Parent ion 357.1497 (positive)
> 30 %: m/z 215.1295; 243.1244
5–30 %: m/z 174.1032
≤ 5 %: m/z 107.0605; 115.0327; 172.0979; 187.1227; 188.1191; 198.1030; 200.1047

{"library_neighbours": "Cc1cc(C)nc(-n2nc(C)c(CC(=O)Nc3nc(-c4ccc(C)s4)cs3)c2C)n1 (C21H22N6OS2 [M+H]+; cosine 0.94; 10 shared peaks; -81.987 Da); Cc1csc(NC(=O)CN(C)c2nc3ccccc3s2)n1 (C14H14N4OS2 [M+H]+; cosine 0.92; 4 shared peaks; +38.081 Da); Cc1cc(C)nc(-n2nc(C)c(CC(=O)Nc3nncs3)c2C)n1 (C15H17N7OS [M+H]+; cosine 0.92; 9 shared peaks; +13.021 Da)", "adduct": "[M+H]+", "candidate_formulas": "C17H20N6OS (+1.4 ppm), C16H22ClFN4O2 (+2.5 ppm), C14H26F2N2O2S2 (+5.7 ppm); 77 CHNOPSFCl formulas within 10 ppm", "formula": "C17H20N6OS", "fragments": "243.1244 C13H15N4O+, 215.1295 C12H15N4+, 115.0327 C4H7N2S+", "smiles": "Cc1cc(C)nc(-n2nc(C)c(CC(=O)Nc3nc(C)cs3)c2C)n1", "instrument": "Bruker timsTOF Pro 2", "collision_energy": "40 eV", "ccs": "192.2"}
